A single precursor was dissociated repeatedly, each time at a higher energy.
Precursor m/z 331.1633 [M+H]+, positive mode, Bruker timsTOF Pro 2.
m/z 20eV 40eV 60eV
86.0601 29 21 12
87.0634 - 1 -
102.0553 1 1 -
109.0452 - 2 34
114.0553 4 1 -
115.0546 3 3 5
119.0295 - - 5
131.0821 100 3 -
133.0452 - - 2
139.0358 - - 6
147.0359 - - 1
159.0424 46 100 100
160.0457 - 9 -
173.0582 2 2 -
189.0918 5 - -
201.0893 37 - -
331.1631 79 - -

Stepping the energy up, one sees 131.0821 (C5H11N2O2+) lose its lead to 159.0424 (C8H6F3+).
Q: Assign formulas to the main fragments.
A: 201.0893 C11H12F3+, 159.0424 C8H6F3+, 131.0821 C5H11N2O2+, 109.0452 C7H6F+, 86.0601 C4H8NO+
Q: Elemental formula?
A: C16H21F3N2O2
Q: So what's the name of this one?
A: N-{1-[3-(trifluoromethyl)phenyl]butyl}morpholine-2-carboxamide
Q: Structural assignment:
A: CCCC(NC(=O)C1CNCCO1)c1cccc(C(F)(F)F)c1
